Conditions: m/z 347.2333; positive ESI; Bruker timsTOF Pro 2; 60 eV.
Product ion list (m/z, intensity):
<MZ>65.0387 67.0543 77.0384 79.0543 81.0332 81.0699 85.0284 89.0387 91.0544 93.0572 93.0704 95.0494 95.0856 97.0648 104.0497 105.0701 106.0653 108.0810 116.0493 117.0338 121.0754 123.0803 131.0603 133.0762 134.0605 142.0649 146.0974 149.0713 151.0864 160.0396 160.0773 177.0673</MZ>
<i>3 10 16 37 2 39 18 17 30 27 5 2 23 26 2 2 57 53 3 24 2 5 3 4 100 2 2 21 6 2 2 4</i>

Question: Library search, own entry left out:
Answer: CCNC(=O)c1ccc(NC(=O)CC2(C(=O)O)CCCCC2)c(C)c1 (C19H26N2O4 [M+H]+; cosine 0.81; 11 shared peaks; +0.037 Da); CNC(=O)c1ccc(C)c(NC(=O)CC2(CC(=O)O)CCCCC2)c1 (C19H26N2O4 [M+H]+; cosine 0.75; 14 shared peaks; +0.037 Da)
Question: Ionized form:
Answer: [M+H]+
Question: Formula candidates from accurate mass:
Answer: C20H30N2O3 (+1.1 ppm), C17H31FN2O4 (-2.2 ppm), C19H35ClO3 (-4.2 ppm), C18H27FN6 (-6.1 ppm); 18 CHNOPSFCl formulas within 10 ppm
Question: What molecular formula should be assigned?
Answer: C20H30N2O3
Question: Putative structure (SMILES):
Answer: O1CCCCC1CCC(=O)Nc1ccc(C(=O)NC(C)CC)cc1C
